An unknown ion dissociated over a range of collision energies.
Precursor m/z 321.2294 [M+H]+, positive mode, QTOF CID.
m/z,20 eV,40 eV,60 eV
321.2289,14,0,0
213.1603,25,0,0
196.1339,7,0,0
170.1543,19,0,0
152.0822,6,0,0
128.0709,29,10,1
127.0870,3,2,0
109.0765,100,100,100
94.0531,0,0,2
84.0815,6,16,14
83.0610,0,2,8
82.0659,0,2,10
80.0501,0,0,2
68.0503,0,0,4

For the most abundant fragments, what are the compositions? 213.1603 C11H21N2O2+; 170.1543 C10H20NO+; 128.0709 C6H10NO2+; 109.0765 C6H9N2+; 84.0815 C5H10N+. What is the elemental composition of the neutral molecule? C17H28N4O2. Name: 4-(cyclopentyloxy)-N-[1-(1-methyl-1H-pyrazol-3-yl)ethyl]piperidine-1-carboxamide. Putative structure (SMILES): CC(NC(=O)N1CCC(OC2CCCC2)CC1)c1ccn(C)n1.
